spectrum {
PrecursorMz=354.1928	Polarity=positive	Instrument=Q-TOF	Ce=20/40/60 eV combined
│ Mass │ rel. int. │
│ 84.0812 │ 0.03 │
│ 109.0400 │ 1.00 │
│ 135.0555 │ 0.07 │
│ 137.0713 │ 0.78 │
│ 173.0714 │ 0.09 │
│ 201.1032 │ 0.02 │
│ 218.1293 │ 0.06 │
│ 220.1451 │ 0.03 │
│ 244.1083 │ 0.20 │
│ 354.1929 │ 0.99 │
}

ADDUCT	[M+H]+
CANDIDATE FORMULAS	C19H23N5O2 (+1.0 ppm), C13H25F2N5O4 (-5.5 ppm), C12H28N5O5P (+7.7 ppm), C11H24FN7O5 (+9.1 ppm); 34 CHNOPSFCl formulas within 10 ppm
FORMULA	C19H23N5O2
RDBE	11
GROUPS	amide, benzene ring, piperidine, imidazole, pyrazole
SMILES	CCn1nc(C)cc1C(=O)N1CCC(n2c(=O)[nH]c3ccccc32)CC1
